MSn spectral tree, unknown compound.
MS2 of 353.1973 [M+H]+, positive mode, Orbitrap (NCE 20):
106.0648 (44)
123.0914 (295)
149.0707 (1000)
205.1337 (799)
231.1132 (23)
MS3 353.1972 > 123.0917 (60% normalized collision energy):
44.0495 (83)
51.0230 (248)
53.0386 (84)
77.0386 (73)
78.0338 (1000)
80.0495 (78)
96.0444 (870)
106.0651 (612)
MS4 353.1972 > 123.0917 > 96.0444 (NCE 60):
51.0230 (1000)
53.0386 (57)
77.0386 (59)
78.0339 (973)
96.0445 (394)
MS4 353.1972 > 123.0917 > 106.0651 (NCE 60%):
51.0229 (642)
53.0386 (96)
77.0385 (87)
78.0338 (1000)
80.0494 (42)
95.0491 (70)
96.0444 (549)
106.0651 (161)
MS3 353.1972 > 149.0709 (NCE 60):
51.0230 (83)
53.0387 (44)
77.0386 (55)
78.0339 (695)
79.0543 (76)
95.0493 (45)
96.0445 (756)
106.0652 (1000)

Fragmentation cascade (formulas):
C20H25N4O2+ -(C13H14N2O2)-> C7H11N2+ -(H3N)-> C7H8N+
C20H25N4O2+ -(C12H16N2O)-> C8H9N2O+
formula: C20H24N4O2
smiles: CC(NC(=O)NC1CCCN(Cc2ccccc2)C1=O)c1ccccn1
